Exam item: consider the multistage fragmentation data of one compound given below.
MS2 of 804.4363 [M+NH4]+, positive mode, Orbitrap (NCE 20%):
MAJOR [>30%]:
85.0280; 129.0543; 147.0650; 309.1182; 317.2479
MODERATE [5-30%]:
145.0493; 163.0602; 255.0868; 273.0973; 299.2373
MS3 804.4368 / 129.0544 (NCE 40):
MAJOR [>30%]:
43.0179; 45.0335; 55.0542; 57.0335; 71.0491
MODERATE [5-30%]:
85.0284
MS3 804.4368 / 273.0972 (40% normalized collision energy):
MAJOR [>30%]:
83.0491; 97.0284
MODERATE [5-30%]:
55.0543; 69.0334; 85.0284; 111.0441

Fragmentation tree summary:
C39H66NO16+, minus C33H57NO13 gives C6H9O3+
C39H66NO16+, minus C27H49NO9 gives C12H17O7+
{"formula": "C39H62O16", "smiles": "C1(OC2OC(C)C(O)C(O)C2O)C(CO)OC(OC2CCC3(C)C(CCC4C5CC=C(C(C)=O)C5(C)CCC43)C2)C(OC2OC(CO)C(O)C(O)C2O)C1O"}
